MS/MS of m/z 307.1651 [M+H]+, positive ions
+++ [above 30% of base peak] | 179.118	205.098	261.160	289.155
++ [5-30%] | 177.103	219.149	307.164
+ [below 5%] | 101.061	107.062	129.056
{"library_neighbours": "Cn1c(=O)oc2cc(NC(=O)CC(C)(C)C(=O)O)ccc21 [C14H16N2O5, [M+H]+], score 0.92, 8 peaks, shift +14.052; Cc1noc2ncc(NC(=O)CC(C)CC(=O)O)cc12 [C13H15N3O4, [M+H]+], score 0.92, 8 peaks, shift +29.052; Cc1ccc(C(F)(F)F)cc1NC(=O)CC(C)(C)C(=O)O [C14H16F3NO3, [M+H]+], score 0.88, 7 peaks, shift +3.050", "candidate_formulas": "C16H22N2O4 (-0.4 ppm), C11H22F4N2O3 (+3.8 ppm), C9H19F5N6 (-4.3 ppm), C9H19FN8O3 (+4.6 ppm); 25 CHNOPSFCl formulas within 10 ppm", "formula": "C16H22N2O4", "fragments": "289.155 C16H21N2O3+; 261.160 C15H21N2O2+; 179.118 C10H15N2O+", "rdbe": "7", "smiles": "CC(C)C(=O)Nc1ccc(NC(=O)CC(C)(C)C(=O)O)cc1", "name": "2,2-dimethyl-3-{[4-(2-methylpropanamido)phenyl]carbamoyl}propanoic acid", "instrument": "Bruker timsTOF Pro 2", "collision_energy": "20 eV", "ccs": "183.6"}
